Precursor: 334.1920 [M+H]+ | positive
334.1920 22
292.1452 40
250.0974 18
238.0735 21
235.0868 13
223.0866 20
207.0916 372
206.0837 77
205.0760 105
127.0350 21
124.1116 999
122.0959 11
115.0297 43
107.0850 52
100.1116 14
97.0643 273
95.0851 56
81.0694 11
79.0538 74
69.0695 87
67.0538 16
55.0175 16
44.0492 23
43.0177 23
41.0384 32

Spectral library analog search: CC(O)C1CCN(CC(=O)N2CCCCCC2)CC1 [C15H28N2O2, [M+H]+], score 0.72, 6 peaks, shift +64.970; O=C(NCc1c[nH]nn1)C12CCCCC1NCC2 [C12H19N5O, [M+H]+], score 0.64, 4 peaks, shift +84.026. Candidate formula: C18H24FN3O2. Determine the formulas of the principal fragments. 292.1452 C15H19FN3O2+, 124.1116 C8H14N+, 115.0297 C4H4FN2O+, 107.0850 C8H11+, 97.0643 C6H9O+, 95.0851 C7H11+, 79.0538 C6H7+, 69.0695 C5H9+. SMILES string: CC1(C)CC1C(=O)N1CC2CCCC2(COc2ncc(F)cn2)C1. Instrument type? Orbitrap ID-X. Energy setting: NCE 60%.
